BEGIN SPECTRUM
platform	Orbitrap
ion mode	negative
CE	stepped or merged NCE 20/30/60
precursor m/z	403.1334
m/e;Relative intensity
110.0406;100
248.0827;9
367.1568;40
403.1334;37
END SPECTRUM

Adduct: [M+Cl]-
Formula: C20H21FN4O2
Fragments: 367.1568 C20H20FN4O2-, 110.0406 C6H5FN-
Smiles: N(C(=O)Nc1ccc(F)cc1)C1CCN(C(=O)N2CCc3ccccc32)C1
